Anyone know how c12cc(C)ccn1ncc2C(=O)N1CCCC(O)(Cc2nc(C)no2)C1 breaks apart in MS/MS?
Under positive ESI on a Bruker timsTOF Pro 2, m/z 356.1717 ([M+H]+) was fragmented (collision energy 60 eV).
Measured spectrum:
159.056 100 C9H7N2O+
131.061 23 C8H7N2+
104.050 16
77.038 11
